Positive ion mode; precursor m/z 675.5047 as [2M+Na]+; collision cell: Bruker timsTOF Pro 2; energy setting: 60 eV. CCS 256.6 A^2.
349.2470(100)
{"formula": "C18H34N2O3"}
